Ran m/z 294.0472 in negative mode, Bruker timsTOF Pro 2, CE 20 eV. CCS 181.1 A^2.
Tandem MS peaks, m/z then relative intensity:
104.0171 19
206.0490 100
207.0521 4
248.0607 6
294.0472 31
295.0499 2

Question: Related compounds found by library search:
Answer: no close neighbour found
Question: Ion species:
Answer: [M-H]-
Question: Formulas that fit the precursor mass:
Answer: C13H14ClN3OS (-0.5 ppm), C7H13ClF3N3O4 (-0.7 ppm), C8H17ClF2NO4P (-2.4 ppm), C16H7F2N3O (-4.2 ppm), C14H15ClNO2P (+5.4 ppm); 51 CHNOPSFCl formulas within 10 ppm
Question: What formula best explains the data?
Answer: C13H14ClN3OS
Question: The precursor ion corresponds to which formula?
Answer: C13H13ClN3OS-
Question: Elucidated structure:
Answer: c1[nH]c(CNC(=O)CSC)nc1-c1ccc(Cl)cc1
